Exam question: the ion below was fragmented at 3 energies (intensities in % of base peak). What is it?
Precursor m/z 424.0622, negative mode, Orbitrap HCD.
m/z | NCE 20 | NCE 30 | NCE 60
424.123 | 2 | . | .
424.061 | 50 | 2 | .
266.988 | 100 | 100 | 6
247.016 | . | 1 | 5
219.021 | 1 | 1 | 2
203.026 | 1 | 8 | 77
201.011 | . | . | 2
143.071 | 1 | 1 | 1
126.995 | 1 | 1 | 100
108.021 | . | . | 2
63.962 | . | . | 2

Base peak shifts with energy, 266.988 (C12H8ClO3S-) first, then 126.995 (C6H4ClO-) at the top of the ramp.
1. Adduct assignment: [M-H]-
2. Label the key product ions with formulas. 266.988 C12H8ClO3S-, 203.026 C12H8ClO-, 126.995 C6H4ClO-
3. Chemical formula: C19H20ClNO6S
4. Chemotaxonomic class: Diphenylethers
5. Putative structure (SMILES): O=C(NO)C1(CS(=O)(=O)c2ccc(Oc3ccc(Cl)cc3)cc2)CCOCC1
